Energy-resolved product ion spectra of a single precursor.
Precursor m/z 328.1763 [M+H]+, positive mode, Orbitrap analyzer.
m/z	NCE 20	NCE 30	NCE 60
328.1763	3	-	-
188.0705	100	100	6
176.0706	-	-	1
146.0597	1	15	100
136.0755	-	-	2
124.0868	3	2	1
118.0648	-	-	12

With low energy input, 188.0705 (C11H10NO2+) is the prominent product ion; with high energy input, 146.0597 (C9H8NO+) is.
1. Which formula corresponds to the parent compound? C17H21N5O2
2. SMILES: CCc1nc(C(C)NC(=O)c2ccc3c(c2)CCN3C(C)=O)n[nH]1
